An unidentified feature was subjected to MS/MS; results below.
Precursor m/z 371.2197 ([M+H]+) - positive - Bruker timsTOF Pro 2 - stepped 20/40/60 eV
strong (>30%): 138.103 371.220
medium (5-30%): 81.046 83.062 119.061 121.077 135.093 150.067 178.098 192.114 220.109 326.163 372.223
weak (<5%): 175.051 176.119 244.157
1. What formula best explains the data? C19H26N6O2
2. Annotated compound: (4S,5S)-1-ethyl-5-(1-methyl-1H-imidazol-2-yl)-4-[4-(1H-pyrazol-4-yl)piperidine-1-carbonyl]pyrrolidin-2-one
3. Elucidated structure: CCN1C(=O)CC(C(=O)N2CCC(c3cn[nH]c3)CC2)C1c1nccn1C
